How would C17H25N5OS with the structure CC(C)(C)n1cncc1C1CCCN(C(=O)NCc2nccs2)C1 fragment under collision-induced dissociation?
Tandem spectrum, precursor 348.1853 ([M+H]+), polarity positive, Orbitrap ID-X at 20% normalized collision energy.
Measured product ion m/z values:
Dominant (>30%) | 152.118 [C8H14N3+]
Intermediate (5-30%) | 292.123 [C13H18N5OS+], 178.097 [C9H12N3O+]
